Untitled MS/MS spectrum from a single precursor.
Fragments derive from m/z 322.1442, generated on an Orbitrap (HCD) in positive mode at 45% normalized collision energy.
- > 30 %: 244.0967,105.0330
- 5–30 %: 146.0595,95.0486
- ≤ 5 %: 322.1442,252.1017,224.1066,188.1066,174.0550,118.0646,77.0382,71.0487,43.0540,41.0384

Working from [M+H]+: M = 322.1442 - 1.0073 = 321.1369 Da.
Entry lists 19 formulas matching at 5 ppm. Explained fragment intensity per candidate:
C13H19N7OS -0.8 ppm, 99%
C20H19NO3 +1.3 ppm, 100%
C17H20FNO4 -2.2 ppm, 98%
C15H20ClN5O +4.0 ppm, 99%
C14H20N5O2P +4.6 ppm, 100%
Rather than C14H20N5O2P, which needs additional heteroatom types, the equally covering C20H19NO3 is selected (+1.3 ppm, RDBE 12).
Top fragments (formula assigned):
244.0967 C14H14NO3+, loss of benzene (C6H6)
146.0595 C9H8NO+, loss of C11H12O2
118.0646 C8H8N+, loss of C12H12O3
105.0330 C7H5O+, loss of C13H15NO2; benzoyl
43.0540 C3H7+, loss of C17H13NO3
Substructure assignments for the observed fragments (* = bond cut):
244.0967 *C(=O)c1oc2cc(NC(=O)C(C)C)ccc2c1C
146.0595 *Nc1ccc2c(C)c(*)oc2c1
105.0330 *C(=O)c1ccccc1
Match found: C20H19NO3 / c12ccc(NC(=O)C(C)C)cc1oc(C(=O)c1ccccc1)c2C
